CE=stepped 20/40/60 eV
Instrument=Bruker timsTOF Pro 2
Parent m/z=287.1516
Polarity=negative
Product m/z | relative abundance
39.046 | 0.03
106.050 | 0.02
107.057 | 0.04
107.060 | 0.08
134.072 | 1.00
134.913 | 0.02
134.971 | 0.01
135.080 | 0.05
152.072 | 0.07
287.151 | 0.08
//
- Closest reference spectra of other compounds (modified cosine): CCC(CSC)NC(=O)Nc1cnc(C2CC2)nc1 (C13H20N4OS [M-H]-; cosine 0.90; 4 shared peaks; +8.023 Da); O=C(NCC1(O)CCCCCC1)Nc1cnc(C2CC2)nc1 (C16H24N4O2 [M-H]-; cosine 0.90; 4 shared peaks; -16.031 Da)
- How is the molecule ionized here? [M-H]-
- Deduce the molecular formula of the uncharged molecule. C15H20N4O2
- For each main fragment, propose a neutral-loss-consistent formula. 152.072 C8H10NO2-; 134.072 C7H8N3-; 107.060 C6H7N2-
- From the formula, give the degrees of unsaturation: 8
- Suggested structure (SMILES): O=C(CCCNC(=O)C1CC1)Nc1cnc(C2CC2)nc1
